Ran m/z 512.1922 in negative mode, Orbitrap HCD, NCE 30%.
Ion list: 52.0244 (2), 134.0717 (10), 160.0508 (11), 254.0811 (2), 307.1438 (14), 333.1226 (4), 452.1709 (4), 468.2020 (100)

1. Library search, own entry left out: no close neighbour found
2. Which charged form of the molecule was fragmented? [M-H]-
3. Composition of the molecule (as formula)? C28H27N5O5
4. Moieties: carboxylic acid; amide; methoxy; benzene ring; pyridine
5. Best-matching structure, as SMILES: C=Cc1cc(C(=O)Nc2ccc(C(=N)N)cc2)c(-c2ccc(C(=O)NCC3CC3)nc2C(=O)O)cc1OC
6. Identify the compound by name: Avoralstat
